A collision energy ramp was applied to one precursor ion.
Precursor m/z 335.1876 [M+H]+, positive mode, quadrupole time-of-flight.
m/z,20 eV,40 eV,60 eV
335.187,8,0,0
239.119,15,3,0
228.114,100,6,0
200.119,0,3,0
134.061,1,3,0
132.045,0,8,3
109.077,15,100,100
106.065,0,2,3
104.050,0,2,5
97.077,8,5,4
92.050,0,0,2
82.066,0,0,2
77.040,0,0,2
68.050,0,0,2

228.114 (C13H14N3O+) dominates at low energy and 109.077 (C6H9N2+) at high energy.
Question: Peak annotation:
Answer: 239.119 C15H15N2O+; 228.114 C13H14N3O+; 109.077 C6H9N2+
Question: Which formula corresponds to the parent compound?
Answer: C20H22N4O
Question: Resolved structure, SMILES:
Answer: Cc1nn(C)cc1CNc1cccc(C(=O)N(C)c2ccccc2)c1
